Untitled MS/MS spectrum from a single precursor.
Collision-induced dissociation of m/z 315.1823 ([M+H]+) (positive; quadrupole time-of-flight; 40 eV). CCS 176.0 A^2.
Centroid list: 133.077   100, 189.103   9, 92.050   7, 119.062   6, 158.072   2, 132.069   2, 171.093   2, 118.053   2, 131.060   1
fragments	189.103 C11H13N2O+, 133.077 C8H9N2+, 119.062 C7H7N2+, 92.050 C6H6N+
formula	C17H22N4O2
rdbe	9
smiles	CC1CN(Cc2noc(C(C)(C)C)n2)c2ccccc2NC1=O
